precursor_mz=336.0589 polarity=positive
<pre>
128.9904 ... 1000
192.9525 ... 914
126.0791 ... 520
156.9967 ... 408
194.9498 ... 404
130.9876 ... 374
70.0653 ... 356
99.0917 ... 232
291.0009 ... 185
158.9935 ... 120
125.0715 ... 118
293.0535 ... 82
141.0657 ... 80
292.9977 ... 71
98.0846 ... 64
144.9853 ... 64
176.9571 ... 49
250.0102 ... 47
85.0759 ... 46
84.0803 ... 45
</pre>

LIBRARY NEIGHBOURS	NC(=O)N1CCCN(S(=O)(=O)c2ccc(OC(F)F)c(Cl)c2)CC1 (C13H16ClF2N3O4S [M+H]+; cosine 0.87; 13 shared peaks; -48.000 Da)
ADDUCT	[M+H]+
CANDIDATE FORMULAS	C13H10F5N3S (+0.2 ppm), C12H15ClFN3O3S (+2.9 ppm), C11H10N7O4P (-4.7 ppm); 96 CHNOPSFCl formulas within 10 ppm
FORMULA	C12H15ClFN3O3S
FRAGMENTS	192.9525 C6H3ClFO2S+, 128.9904 C6H3ClF+, 126.0791 C6H10N2O+
GROUPS	sulfonamide; urea; benzene ring; aryl fluoride; aryl chloride
SMILES	NC(=O)N1CCCN(S(=O)(=O)c2cc(F)ccc2Cl)CC1
INSTRUMENT	Bruker timsTOF Pro 2
COLLISION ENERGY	40 eV
CCS	165.2
